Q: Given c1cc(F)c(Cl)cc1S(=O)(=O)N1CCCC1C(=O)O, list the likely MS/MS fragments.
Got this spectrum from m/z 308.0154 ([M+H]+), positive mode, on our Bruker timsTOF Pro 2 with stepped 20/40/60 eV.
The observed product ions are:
262.0119, 63
192.9577, 8
192.9514, 21
156.9956, 13
128.9906, 100
108.9825, 13
Ion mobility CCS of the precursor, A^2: 157.5
